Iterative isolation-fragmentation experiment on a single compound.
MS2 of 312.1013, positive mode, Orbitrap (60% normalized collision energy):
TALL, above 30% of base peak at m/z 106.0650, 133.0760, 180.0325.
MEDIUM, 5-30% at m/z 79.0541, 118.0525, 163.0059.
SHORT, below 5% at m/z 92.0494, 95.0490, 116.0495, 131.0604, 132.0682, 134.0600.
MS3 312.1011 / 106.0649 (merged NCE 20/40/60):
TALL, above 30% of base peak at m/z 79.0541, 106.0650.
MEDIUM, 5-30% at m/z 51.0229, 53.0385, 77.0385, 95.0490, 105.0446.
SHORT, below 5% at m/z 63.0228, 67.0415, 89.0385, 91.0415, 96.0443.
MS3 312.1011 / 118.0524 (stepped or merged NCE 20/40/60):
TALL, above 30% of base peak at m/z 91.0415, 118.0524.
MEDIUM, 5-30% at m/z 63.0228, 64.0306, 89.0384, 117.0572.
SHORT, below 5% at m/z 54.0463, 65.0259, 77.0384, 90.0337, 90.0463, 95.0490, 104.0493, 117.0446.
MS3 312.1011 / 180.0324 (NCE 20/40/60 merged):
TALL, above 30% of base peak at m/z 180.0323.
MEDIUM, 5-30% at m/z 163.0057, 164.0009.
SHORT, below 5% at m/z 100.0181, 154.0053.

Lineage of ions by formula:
C16H15ClN5+, minus C9H7ClN4 gives C7H8N+
C16H15ClN5+, minus C9H9ClN3 gives C7H6N2+
C16H15ClN5+, minus C8H8N2 gives C8H7ClN3+
1. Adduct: [M+H]+
2. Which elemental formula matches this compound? C16H14ClN5
3. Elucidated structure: c1nc(N2C3CCC2c2cn[nH]c2C3)c2cc(Cl)ccc2n1
